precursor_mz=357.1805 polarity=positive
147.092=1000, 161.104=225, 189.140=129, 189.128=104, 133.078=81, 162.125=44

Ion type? [M+Na]+. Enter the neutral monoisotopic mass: 334.1906. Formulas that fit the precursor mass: C21H25F3 (+1.3 ppm), C19H22N6 (+2.0 ppm), C13H24F2N6O2 (-4.8 ppm), C15H28ClFN4O (-6.8 ppm), C10H25F3N6O3 (-8.2 ppm); 29 CHNOPSFCl formulas within 10 ppm. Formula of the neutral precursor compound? C19H22N6. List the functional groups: aniline nitrogen, benzene ring. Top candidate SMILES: CC1CCN(C)c2ccccc2N1Cc1nnnn1-c1ccccc1. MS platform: Bruker timsTOF Pro 2. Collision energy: 40 eV. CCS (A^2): 184.4.
